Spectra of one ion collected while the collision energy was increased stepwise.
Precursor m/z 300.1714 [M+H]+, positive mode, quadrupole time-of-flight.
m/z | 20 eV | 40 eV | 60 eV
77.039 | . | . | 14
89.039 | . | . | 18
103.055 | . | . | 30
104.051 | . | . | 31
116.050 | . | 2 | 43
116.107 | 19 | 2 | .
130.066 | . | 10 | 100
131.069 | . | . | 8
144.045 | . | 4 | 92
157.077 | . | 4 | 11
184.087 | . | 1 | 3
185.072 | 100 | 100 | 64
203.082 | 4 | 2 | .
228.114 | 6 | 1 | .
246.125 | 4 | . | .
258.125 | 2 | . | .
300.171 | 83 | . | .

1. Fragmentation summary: 185.072 C11H9N2O+, 157.077 C10H9N2+, 116.107 C6H14NO+, 77.039 C6H5+
2. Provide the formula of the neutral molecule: C17H21N3O2
3. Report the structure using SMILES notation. c1cccc(-c2nc(C(=O)N3CCOCCC3C)c(C)[nH]2)c1
4. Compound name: 5-methyl-4-(5-methyl-2-phenyl-1H-imidazole-4-carbonyl)-1,4-oxazepane
